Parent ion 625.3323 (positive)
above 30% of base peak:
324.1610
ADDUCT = [2M+Na]+
NEUTRAL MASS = 301.1712
FORMULA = C15H27NO3S
INSTRUMENT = Bruker timsTOF Pro 2
COLLISION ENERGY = stepped 20/40/60 eV
CCS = 248.7
